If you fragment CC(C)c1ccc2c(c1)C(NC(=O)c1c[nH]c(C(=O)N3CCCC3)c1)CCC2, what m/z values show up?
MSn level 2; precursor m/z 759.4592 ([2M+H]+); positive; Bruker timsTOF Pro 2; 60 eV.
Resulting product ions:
208.1086: 89% <C10H14N3O2+> / 173.1330: 100% <C13H17+> / 165.1029: 11% <C9H13N2O+> / 137.0358: 3% <C6H5N2O2+> / 131.0864: 15% <C10H11+> / 98.0610: 9% <C5H8NO+>
